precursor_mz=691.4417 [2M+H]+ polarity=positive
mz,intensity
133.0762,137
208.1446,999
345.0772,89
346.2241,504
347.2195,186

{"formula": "C18H27N5O2", "groups": "lactam; secondary amine; pyrazole", "smiles": "Cc1cc(C(C)NCC2CCC(=O)N(CC)C2c2cnn(C)c2)no1", "instrument": "Bruker timsTOF Pro 2", "collision_energy": "stepped 20/40/60 eV", "ccs": "255.8"}
